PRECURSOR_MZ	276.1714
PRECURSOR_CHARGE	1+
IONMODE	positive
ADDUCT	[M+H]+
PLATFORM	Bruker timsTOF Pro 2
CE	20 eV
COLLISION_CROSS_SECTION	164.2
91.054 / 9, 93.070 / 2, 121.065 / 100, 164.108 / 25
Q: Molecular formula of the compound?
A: C15H21N3O2
Q: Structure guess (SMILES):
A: COc1ccccc1CN(C)Cc1nc(C(C)C)no1
